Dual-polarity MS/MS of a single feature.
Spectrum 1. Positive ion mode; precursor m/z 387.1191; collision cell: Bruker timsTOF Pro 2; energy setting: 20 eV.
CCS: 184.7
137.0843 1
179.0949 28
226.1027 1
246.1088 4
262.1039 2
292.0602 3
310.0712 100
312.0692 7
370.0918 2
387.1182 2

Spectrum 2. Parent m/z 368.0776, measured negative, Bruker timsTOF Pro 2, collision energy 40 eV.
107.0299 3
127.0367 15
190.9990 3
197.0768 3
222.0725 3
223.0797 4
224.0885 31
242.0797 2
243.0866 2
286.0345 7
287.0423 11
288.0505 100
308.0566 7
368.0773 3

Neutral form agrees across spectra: 369.0853 from 387.1191 as [M+NH4]+; 369.0849 from 368.0776 as [M-H]-.
{"formula": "C17H17F2NO4S", "fragments": "from the [M-H]- precursor, 308.0566 C15H12F2NO2S-; 288.0505 C15H11FNO2S-; 287.0423 C15H10FNO2S-; 286.0345 C15H9FNO2S-; 127.0367 C7H5F2-", "smiles": "c1cc(COC(C)=O)cc(NS(=O)(=O)c2cc(C)c(F)cc2F)c1C"}
